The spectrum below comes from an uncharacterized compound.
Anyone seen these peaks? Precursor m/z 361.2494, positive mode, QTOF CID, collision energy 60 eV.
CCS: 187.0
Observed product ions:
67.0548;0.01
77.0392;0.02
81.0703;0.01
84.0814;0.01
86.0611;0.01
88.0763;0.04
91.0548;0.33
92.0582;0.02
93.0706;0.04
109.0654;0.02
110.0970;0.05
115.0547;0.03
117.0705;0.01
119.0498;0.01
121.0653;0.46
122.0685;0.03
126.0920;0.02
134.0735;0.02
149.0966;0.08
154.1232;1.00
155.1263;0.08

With [M+H]+ as the ion type, we get M = 361.2494 - 1.0073 = 360.2421.
With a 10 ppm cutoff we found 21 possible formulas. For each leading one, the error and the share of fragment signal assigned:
C21H32N2O3 +2.3 ppm, 97%
C15H33N6O2P +5.2 ppm, 95%
C14H29FN8O2 +6.6 ppm, 95%
C17H28N8O +9.8 ppm, 95%
Chosen: C21H32N2O3. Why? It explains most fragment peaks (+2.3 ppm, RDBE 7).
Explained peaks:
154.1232 C9H16NO+, loss of C12H17NO2
149.0966 C10H13O+, loss of C11H20N2O2
121.0653 C8H9O+, loss of C13H24N2O2
110.0970 C7H12N+, loss of C14H21NO3
93.0706 C7H9+, loss of C14H24N2O3
91.0548 C7H7+, loss of C14H26N2O3
88.0763 C4H10NO+, loss of C17H23NO2
Substructures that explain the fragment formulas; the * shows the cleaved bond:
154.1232 *C1(N2CCOCC2)CCCC1
149.0966 *C(C)(C)c1ccccc1OC
88.0763 *N1CCOCC1
Output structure COc1ccccc1C(C)(C)NC(=O)CC1(N2CCOCC2)CCCC1, formula C21H32N2O3.
